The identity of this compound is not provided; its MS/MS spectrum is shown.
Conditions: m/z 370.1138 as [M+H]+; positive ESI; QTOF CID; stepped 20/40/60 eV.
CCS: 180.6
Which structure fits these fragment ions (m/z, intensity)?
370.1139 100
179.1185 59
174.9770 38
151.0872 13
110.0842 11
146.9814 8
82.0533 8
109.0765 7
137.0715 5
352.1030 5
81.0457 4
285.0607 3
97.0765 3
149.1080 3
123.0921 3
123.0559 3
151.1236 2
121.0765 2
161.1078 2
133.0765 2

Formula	C17H18ClF2N3O2
Smiles	CCn1ccnc1C1OCCCC1NC(=O)c1cc(F)c(F)cc1Cl
